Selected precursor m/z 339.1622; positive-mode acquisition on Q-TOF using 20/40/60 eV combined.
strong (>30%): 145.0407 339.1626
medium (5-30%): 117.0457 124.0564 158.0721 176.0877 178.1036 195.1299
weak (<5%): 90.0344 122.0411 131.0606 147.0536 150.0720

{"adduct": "[M+H]+", "neutral_mass": "338.1543", "precursor_ion": "C19H20FN4O+", "fragments": "195.1299 C11H16FN2+, 178.1036 C11H13FN+, 176.0877 C11H11FN+, 145.0407 C8H5N2O+, 124.0564 C7H7FN+", "formula": "C19H19FN4O", "rdbe": "12", "groups": "amide; aniline nitrogen; benzene ring; pyridine; pyrrolidine; aryl fluoride", "smiles": "O=C(NCC1CCN(c2ccccc2F)C1)c1c[nH]c2cccnc12"}
